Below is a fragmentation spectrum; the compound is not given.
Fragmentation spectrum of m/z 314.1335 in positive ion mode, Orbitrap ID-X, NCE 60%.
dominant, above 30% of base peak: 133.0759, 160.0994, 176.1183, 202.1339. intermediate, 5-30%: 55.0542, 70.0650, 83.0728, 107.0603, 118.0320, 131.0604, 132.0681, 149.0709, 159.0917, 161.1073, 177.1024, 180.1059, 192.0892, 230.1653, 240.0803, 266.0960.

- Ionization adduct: [M+H]+
- Provide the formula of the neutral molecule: C14H20FN3O2S
- Candidate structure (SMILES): O=S(=O)(c1ccnc(N2CCCC(F)C2)c1)N1CCCC1
